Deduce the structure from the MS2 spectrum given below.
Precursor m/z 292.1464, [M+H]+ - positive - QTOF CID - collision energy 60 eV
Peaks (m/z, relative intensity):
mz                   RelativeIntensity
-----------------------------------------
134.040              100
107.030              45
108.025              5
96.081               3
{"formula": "C15H18FN3O2", "smiles": "N#Cc1ccc(CN2CCCC(O)(CC(N)=O)C2)cc1F"}
